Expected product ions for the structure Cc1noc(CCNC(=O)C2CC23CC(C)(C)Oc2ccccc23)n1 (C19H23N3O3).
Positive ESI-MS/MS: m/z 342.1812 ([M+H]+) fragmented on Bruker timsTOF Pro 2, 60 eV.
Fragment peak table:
**STRONG (>30%)** 103.0549,131.0498,160.0526,179.0863
**MEDIUM (5-30%)** 77.0396,115.0549,117.0704,127.0550,145.0655,173.0606,181.0656
Collision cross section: 171.5
